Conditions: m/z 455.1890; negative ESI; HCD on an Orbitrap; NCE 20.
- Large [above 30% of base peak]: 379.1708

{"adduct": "[M+HCOO]-", "neutral_mass": "410.1905", "precursor_ion": "C23H29F2O7-", "formula": "C22H28F2O5", "rdbe": "8", "class": "Steroids and steroid derivatives / Hydroxysteroids", "smiles": "CC1CC2C3CC(F)C4=CC(=O)C=CC4(C)C3(F)C(O)CC2(C)C1(O)C(=O)CO"}
